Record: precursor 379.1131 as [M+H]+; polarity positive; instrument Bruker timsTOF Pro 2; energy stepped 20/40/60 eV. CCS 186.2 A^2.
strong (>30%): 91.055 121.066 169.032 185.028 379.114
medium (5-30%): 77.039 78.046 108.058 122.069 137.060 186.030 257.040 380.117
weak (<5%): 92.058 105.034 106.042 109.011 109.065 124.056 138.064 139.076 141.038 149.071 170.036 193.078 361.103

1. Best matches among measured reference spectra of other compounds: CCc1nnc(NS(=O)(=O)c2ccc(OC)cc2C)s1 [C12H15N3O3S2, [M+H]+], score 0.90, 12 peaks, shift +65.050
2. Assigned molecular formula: C18H19FN2O4S
3. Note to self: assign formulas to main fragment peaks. 169.032 C8H9O2S+, 91.055 C7H7+, 77.039 C6H5+
4. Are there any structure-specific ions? 77.039 = phenyl
5. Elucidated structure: c1cc(OC)cc(C)c1S(=O)(=O)NC1CCN(c2ccccc2F)C1=O
6. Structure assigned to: N-[1-(2-fluorophenyl)-2-oxopyrrolidin-3-yl]-4-methoxy-2-methylbenzene-1-sulfonamide
